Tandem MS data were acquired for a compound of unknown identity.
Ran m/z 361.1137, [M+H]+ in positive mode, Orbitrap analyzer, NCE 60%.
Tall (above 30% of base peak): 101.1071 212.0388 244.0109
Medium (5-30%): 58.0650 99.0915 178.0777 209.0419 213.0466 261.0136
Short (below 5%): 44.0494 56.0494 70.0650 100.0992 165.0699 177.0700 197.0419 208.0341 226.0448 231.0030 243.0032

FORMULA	C19H21ClN2OS
SMILES	CN1CCN(C2Cc3ccccc3[S+]([O-])c3ccc(Cl)cc32)CC1
